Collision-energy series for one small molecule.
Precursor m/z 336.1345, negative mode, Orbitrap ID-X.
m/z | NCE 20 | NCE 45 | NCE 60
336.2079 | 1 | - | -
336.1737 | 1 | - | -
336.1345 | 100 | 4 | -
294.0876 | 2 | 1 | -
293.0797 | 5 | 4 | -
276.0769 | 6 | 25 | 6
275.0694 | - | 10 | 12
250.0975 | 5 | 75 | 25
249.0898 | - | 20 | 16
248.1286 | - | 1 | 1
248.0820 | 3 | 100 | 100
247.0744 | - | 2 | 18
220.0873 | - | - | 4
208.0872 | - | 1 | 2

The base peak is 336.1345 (C19H18N3O3-) when the collision energy is low and 248.0820 (C15H10N3O-) when it is high.
1. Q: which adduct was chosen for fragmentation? [M-H]-
2. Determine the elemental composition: C19H19N3O3
3. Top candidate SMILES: Cc1ccc2c(Nc3ccc(O)cc3)c(C(=O)OC(C)C)cnc2n1
4. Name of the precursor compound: PROPAN-2-YL 4-[(4-HYDROXYPHENYL)AMINO]-7-METHYL-1,8-NAPHTHYRIDINE-3-CARBOXYLATE
